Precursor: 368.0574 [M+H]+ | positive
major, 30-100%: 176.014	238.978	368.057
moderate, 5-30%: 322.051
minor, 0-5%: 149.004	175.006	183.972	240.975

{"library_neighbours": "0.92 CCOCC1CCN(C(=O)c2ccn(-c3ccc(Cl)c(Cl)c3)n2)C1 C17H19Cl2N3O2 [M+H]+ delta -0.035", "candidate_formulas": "C10H12F3N7OS2 (+1.2 ppm), C16H15Cl2N3O3 (+2.9 ppm), C11H21Cl2FNO5P (-4.7 ppm), C10H12F6N3O3P (-5.2 ppm); 142 CHNOPSFCl formulas within 10 ppm", "formula": "C16H15Cl2N3O3", "fragments": "322.051 C15H14Cl2N3O+, 238.978 C10H5Cl2N2O+", "rdbe": "10", "smiles": "CC1(C(=O)O)CCN(C(=O)c2ccn(-c3ccc(Cl)c(Cl)c3)n2)C1", "instrument": "Bruker timsTOF Pro 2", "collision_energy": "20/40/60 eV combined", "ccs": "187.3"}
